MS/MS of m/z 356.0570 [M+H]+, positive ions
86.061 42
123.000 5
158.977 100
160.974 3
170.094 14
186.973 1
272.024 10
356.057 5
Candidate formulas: C15H15Cl2N3O3 (+1.9 ppm), C13H11ClFN5O4 (+3.8 ppm), C21H9NO5 (+4.7 ppm); 128 CHNOPSFCl formulas within 10 ppm
Formula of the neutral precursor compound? C15H15Cl2N3O3
Substructure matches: amide, benzene ring, morpholine, aryl chloride
What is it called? 2-(2,6-dichlorophenyl)-1-[3-(3-methyl-1,2,4-oxadiazol-5-yl)morpholin-4-yl]ethan-1-one
What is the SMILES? Cc1noc(C2COCCN2C(=O)Cc2c(Cl)cccc2Cl)n1
MS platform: Bruker timsTOF Pro 2
Which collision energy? 20/40/60 eV combined
CCS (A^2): 173.9
